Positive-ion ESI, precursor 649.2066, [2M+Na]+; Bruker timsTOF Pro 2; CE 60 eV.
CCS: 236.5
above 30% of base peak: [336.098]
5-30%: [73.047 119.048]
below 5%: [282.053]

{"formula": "C13H19N3O4S", "fragments": "336.098 C13H19N3NaO4S+", "smiles": "CCN(CC(=O)NC)S(=O)(=O)c1ccc(C)c(C(N)=O)c1"}
